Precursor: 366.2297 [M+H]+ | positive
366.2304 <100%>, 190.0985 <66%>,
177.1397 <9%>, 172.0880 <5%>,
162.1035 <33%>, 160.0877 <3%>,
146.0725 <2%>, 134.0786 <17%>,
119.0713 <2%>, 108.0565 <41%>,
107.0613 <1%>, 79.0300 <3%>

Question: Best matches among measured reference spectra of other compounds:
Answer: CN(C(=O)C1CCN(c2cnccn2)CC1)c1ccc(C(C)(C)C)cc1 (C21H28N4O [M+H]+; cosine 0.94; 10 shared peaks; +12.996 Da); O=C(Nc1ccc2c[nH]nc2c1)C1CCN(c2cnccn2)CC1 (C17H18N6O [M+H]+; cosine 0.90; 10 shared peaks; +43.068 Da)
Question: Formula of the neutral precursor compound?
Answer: C21H27N5O
Question: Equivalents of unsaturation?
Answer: 11
Question: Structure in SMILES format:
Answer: Cc1ccccc1N1CCN(C(=O)C2CCN(c3cnccn3)CC2)CC1
Question: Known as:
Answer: 2-{4-[4-(2-methylphenyl)piperazine-1-carbonyl]piperidin-1-yl}pyrazine
Question: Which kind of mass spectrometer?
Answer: Bruker timsTOF Pro 2
Question: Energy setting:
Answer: stepped 20/40/60 eV
Question: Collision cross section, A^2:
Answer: 195.8
